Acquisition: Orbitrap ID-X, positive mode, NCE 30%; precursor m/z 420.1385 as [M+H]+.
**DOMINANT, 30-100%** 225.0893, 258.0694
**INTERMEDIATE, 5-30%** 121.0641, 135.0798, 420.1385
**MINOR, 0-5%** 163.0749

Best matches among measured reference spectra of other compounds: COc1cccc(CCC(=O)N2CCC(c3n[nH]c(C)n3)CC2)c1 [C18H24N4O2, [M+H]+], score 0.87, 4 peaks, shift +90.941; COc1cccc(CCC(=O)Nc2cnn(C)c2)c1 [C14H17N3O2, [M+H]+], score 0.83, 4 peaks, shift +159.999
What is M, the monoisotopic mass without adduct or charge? 419.1304
Top-ranked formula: C23H21N3O3S
Molecular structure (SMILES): n1cccc2c1Sc1cc(NC(=O)CCc3cccc(OC)c3)ccc1N(C)C2=O
